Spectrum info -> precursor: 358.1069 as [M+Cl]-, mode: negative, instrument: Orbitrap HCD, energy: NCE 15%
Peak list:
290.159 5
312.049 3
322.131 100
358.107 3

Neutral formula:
C17H17N5O2
Identify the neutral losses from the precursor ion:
ClH (hydrogen chloride) to 322.131
Functional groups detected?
amide; methoxy; benzene ring
Tentative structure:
COC(C(=O)Nc1cccc(-c2nnnn2C)c1)c1ccccc1
